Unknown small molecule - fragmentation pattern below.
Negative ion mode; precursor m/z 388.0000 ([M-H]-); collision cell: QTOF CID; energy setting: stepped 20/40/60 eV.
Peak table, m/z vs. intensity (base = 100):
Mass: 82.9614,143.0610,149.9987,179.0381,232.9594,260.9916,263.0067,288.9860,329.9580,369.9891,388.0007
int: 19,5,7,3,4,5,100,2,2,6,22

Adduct [M-H]- -> M = 388.0000 + 1.0073 = 389.0073 Da
Of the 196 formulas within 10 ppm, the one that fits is C14H13ClFN3O3S2 (+0.5 ppm, RDBE 9).
Taking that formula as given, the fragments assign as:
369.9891 C14H10ClFN3O2S2-, loss of water (H2O)
263.0067 C9H9ClFN2O2S-, loss of C5H3NOS
260.9916 C9H7ClFN2O2S-, loss of C5H5NOS
232.9594 C7H3ClFN2O2S-, loss of C7H9NOS
Rough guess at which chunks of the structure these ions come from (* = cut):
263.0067 *Nc1cc(S(=O)(=O)NC2CC2)c(Cl)cc1F
260.9916 *Nc1cc(S(=O)(=O)NC2CC2)c(Cl)cc1F
In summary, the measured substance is O=C(Cc1cscn1)Nc1cc(S(=O)(=O)NC2CC2)c(Cl)cc1F, of composition C14H13ClFN3O3S2.
